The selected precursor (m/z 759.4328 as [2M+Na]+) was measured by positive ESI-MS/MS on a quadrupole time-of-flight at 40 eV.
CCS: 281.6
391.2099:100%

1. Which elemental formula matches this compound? C21H28N4O2
2. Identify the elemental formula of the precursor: C42H56N8NaO4+
